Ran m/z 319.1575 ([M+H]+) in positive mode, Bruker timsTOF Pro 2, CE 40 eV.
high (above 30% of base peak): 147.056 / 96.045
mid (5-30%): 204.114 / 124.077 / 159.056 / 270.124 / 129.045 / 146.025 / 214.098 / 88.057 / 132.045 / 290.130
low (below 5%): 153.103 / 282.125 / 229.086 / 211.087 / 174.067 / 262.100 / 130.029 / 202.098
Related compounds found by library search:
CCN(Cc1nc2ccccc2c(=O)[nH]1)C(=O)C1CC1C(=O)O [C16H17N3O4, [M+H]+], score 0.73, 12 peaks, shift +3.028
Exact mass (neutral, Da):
318.1492
What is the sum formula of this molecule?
C16H19FN4O2
Identify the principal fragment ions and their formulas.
270.124 C15H16N3O2+; 214.098 C12H12N3O+; 147.056 C8H7N2O+; 129.045 C5H6FN2O+; 88.057 C4H7FN+
Identify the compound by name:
N-ethyl-3-fluoro-N-[(4-oxo-3,4-dihydroquinazolin-2-yl)methyl]pyrrolidine-3-carboxamide
Any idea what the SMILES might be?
CCN(Cc1nc2ccccc2c(=O)[nH]1)C(=O)C1(F)CCNC1
